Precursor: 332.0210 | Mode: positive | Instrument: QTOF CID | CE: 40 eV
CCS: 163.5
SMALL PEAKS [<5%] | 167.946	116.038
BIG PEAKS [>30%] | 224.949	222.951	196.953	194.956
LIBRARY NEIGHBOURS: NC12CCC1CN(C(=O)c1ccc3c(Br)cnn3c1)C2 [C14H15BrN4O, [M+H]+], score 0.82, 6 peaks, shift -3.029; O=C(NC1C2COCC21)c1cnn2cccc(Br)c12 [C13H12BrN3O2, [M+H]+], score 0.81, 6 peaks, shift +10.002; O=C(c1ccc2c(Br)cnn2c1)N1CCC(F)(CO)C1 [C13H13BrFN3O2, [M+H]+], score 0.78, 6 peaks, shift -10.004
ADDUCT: [M+H]+
FORMULA: C12H12BrF2N3O
SMILES: CCN(CC(F)F)C(=O)c1cc(Br)cc2[nH]cnc12
